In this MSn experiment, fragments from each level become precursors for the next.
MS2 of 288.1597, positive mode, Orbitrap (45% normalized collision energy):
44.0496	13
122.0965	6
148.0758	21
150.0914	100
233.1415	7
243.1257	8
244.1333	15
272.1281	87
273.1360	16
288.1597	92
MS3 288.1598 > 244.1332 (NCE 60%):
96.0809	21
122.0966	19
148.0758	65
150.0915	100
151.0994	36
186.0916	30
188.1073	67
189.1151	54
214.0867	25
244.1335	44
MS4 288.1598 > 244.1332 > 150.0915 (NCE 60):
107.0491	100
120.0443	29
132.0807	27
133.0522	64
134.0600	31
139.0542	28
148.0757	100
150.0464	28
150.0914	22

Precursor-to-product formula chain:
C17H22NO3+ -(C2H4O)-> C15H18NO2+ -(C6H6O)-> C9H12NO+
How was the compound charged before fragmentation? [M+H]+. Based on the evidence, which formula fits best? C17H21NO3. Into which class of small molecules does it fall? Phenylpyrrolidines. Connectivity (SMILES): COc1ccc(C23CCC(=O)C=C2N(C)CC3)cc1OC. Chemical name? D7-Mesembrenone.
